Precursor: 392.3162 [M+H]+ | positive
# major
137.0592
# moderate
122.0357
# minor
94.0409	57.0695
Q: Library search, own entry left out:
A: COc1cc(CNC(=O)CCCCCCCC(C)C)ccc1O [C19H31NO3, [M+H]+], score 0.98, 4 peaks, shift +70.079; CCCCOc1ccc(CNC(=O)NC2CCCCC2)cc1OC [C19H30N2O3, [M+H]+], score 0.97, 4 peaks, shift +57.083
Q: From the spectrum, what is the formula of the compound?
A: C24H41NO3
Q: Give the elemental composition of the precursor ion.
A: C24H42NO3+
Q: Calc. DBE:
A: 5
Q: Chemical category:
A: Benzenoids / Phenols
Q: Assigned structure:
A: CCCCCCCCCCCCCCCC(=O)NCc1ccc(O)c(OC)c1
Q: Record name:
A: Palvanil
Q: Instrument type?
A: Orbitrap ID-X
Q: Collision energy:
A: NCE 60
